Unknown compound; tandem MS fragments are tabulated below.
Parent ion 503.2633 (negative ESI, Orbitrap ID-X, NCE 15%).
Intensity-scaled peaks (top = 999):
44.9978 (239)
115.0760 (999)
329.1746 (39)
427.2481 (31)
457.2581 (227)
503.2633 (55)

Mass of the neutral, [M+HCOO]- basis: 503.2633 - 44.9982 = 458.2651 Da
Candidates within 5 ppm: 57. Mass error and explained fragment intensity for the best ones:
C21H39FN6S2 -2.3 ppm, 100%
C17H36F2N6O6 -2.9 ppm, 100%
C27H38O6 -3.8 ppm, 100%
Candidate C27H38O6 preferred (-3.8 ppm, RDBE 9); candidates such as C21H39FN6S2 achieve the same coverage only with more heteroatom kinds.
Explained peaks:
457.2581 C27H37O6-, loss of formic acid from the adduct (CH2O2)
427.2481 C26H35O5-, loss of C2H4O3
329.1746 C20H25O4-, loss of C8H14O4
115.0760 C6H11O2-, loss of C22H28O6
44.9978 CHO2-, loss of C27H38O6
Fragments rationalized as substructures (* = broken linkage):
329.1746 *C(=O)C1(O)CCC2C3CCC4=CC(=O)C=CC4(C)C3C(O)CC21C
115.0760 *OC(=O)CC(C)(C)C
On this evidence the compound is prednisolone tebutate (C27H38O6), SMILES CC(C)(C)CC(=O)OCC(=O)C1(O)CCC2C3CCC4=CC(=O)C=CC4(C)C3C(O)CC21C.
